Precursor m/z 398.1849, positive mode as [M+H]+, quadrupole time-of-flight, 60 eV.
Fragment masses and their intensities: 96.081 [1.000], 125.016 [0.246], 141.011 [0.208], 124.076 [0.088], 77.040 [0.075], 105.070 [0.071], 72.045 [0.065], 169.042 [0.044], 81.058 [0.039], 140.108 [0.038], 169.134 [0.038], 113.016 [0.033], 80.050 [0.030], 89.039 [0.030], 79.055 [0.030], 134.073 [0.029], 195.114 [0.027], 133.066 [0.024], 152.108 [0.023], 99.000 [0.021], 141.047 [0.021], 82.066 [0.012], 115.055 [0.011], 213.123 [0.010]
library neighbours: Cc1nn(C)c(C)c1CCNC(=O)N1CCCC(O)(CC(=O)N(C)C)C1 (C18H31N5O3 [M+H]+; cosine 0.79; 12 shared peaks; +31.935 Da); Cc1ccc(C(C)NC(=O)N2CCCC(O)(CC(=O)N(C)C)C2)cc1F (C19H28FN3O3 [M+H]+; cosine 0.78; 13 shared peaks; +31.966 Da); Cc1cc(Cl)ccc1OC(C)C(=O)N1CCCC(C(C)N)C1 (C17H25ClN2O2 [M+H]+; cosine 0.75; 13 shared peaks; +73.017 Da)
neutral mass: 397.1768
formula: C19H28ClN3O4
groups: amide; alcohol; urea; benzene ring; piperidine; aryl chloride
smiles: CCOc1cc(Cl)ccc1CNC(=O)N1CCCC(O)(CC(=O)N(C)C)C1
name: N-[(4-chloro-2-ethoxyphenyl)methyl]-3-[(dimethylcarbamoyl)methyl]-3-hydroxypiperidine-1-carboxamide
